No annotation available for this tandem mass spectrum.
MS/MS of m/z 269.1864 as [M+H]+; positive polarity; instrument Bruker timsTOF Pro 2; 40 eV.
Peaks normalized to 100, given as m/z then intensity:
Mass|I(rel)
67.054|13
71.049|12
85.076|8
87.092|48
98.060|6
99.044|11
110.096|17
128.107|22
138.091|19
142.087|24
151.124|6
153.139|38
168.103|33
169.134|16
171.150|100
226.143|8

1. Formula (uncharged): C14H24N2O3
2. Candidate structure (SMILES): O=C(C1CCOC1)N1CCN(C2CCCC2O)CC1
